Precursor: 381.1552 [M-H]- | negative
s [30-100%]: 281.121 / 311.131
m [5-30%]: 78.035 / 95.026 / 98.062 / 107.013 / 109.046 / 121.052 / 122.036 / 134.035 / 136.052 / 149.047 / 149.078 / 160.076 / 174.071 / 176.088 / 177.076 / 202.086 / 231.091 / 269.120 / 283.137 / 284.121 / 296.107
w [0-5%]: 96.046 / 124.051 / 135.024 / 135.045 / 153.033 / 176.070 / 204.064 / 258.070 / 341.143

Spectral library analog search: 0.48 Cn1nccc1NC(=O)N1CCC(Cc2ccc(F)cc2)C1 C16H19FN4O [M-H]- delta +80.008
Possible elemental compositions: C18H21F3N4O2 (+2.1 ppm), C15H27F5O3S (+6.2 ppm), C15H30N2O5S2 (+7.5 ppm); 96 CHNOPSFCl formulas within 10 ppm
Determine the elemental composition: C18H21F3N4O2
Looking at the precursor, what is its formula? C18H20F3N4O2-
Please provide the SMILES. n1(C)ncc(NC(=O)N2CCC(CO)(Cc3ccc(F)cc3)C2)c1C(F)F
Instrument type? Bruker timsTOF Pro 2
Which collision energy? 40 eV
Collision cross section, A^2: 188.8
